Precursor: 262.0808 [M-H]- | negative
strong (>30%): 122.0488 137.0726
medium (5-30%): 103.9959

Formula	C10H12F3N3O2
Precursor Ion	C10H11F3N3O2-
Fragments	137.0726 C7H9N2O-, 122.0488 C6H6N2O-, 103.9959 C3F2NO-
Smiles	COc1ncc(C)cc1NC(=O)NCC(F)(F)F
Instrument	Bruker timsTOF Pro 2
Collision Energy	stepped 20/40/60 eV
Ccs	157.4
